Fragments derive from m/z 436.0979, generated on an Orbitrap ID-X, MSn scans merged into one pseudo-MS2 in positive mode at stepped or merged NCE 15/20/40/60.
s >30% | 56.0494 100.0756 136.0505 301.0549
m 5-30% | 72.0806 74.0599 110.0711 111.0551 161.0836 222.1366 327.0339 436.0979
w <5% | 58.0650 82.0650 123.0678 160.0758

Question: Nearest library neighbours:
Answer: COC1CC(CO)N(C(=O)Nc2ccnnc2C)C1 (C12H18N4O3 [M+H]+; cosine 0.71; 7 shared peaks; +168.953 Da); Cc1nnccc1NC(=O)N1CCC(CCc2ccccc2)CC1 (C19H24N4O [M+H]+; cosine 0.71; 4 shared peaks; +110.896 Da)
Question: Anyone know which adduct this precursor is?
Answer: [M+H]+
Question: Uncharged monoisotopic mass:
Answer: 435.0906
Question: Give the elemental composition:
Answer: C18H22BrN5O3
Question: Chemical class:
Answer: Benzene and substituted derivatives / N-phenylureas
Question: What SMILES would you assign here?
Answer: Cc1cnc(NC(=O)Nc2cc(Br)c(C)cc2OCC2CNCCO2)cn1
Question: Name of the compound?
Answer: Rabusertib
